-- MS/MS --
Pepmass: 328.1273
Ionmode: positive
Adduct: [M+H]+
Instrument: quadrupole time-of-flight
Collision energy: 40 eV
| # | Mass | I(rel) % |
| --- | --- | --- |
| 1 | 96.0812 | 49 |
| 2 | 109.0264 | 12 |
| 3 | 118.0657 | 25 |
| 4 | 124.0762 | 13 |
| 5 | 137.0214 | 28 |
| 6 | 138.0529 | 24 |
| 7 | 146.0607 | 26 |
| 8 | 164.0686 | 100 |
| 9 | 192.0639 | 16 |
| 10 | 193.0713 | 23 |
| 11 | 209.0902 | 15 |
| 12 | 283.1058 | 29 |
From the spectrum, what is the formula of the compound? C15H16F3N3O2
Which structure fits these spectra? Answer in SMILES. N#Cc1cccc(OCCN2CC(C(N)=O)C(C(F)(F)F)C2)c1
Compound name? (3S,4S)-1-[2-(3-cyanophenoxy)ethyl]-4-(trifluoromethyl)pyrrolidine-3-carboxamide
